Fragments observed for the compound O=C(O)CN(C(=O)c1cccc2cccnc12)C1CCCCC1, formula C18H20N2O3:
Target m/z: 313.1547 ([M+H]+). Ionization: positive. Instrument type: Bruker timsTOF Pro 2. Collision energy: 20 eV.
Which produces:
(156.045,100) <C10H6NO+>
(174.056,20)
(231.077,30) <C12H11N2O3+>
(267.150,7) <C17H19N2O+>
(295.145,10) <C18H19N2O2+>
(313.155,35) <C18H21N2O3+>
